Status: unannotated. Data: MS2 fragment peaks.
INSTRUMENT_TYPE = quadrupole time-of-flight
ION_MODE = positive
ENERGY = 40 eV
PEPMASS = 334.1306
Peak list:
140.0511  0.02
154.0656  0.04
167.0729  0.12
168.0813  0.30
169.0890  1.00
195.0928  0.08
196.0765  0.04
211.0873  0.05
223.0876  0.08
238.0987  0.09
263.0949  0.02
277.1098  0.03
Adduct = [M+H]+
Neutral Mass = 333.1226
Precursor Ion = C18H16N5O2+
Fragments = 238.0987 C14H12N3O+, 169.0890 C12H11N+, 168.0813 C12H10N+, 167.0729 C12H9N+, 154.0656 C11H8N+
Formula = C18H15N5O2
Rdbe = 14
Groups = benzene ring, pyridine
Name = 2-cyclopropyl-4-{3-[(5-methyl-1,2,4-oxadiazol-3-yl)methyl]-1,2,4-oxadiazol-5-yl}quinoline
Smiles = o1nc(Cc2noc(C)n2)nc1-c1cc(C2CC2)nc2ccccc12
